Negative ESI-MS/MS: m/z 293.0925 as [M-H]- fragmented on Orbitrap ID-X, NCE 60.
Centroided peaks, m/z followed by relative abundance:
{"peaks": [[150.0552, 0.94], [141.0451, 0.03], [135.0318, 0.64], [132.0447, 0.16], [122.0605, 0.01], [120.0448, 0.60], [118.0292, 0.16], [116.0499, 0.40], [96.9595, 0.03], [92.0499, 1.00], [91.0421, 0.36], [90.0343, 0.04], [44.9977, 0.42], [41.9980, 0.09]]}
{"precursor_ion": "C17H13N2O3-", "fragments": "150.0552 C8H8NO2-, 135.0318 C7H5NO2-, 92.0499 C6H6N-", "diagnostic_ions": "41.9980 = cyanate", "formula": "C17H14N2O3", "rdbe": "12", "name": "Cephalandole B", "smiles": "COC(=O)c1ccccc1NC(=O)c1c[nH]c2ccccc12"}
